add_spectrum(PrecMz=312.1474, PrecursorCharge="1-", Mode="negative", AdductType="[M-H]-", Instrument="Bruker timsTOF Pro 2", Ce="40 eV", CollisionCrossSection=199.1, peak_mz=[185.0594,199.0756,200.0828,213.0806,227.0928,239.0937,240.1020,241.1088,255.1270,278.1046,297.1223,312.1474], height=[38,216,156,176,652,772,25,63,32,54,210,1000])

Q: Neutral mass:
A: 313.1539
Q: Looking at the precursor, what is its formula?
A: C16H18N5O2-
Q: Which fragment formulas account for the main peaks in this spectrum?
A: 297.1223 C15H15N5O2-, 239.0937 C13H11N4O-, 227.0928 C12H11N4O-
Q: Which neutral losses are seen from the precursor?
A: CH3 (a methyl radical) to 297.1223
Q: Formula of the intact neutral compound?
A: C16H19N5O2
Q: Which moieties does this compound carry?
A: lactam, aniline nitrogen, pyridine, piperazine, pyrimidine
Q: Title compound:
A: 6-ethyl-2-[6-(4-methyl-3-oxopiperazin-1-yl)pyridin-3-yl]-3,4-dihydropyrimidin-4-one
Q: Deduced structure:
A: CCc1cc(=O)[nH]c(-c2ccc(N3CCN(C)C(=O)C3)nc2)n1
